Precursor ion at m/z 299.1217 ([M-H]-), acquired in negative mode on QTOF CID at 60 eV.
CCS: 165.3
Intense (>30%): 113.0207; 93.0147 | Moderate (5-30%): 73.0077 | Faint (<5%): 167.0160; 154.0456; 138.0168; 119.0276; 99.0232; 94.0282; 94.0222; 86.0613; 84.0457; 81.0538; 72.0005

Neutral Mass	300.1285
Formula	C14H18F2N2O3
Groups	alcohol, urea, benzene ring, morpholine, aryl fluoride
Smiles	CC(NC(=O)N1CCOC(CO)C1)c1ccc(F)c(F)c1
